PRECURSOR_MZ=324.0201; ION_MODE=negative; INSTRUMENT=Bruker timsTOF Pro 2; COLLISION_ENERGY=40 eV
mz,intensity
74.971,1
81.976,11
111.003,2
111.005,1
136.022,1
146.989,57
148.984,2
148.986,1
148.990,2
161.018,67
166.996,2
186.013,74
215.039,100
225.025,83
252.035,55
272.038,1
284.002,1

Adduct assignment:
[M-H]-
Which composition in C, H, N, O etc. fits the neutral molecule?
C12H9F2N5S2
Write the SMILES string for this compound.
FC(F)c1nnc(NCc2csc(-c3ccccn3)n2)s1
